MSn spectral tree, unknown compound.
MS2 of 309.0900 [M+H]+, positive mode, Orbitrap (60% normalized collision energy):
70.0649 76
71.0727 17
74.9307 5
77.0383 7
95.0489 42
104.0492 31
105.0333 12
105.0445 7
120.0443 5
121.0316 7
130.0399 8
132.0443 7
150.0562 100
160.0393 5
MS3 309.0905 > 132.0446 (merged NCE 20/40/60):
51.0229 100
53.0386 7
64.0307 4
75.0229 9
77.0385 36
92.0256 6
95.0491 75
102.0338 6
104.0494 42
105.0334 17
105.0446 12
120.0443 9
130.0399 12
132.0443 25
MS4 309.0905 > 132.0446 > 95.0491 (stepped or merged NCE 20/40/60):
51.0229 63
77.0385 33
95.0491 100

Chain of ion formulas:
C14H17N2O4S+ -(C6H11NO3S)-> C8H6NO+
Formula	C14H16N2O4S
Smiles	CS(=O)(=O)C1CCN(C(=O)Cc2noc3ccccc23)C1
